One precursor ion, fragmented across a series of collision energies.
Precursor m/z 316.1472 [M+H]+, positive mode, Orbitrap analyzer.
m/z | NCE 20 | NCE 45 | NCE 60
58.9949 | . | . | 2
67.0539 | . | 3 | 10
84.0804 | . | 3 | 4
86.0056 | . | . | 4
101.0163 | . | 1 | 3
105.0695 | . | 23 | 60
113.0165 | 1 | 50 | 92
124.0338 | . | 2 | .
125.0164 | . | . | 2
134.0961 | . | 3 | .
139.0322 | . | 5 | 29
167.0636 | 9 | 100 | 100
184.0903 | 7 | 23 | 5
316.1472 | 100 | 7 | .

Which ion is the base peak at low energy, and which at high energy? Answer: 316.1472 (C17H22N3OS+) and 167.0636 (C8H11N2S+), respectively.
formula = C17H21N3OS
smiles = Cc1cccc(CC(=O)NCC2CCCN2c2nccs2)c1
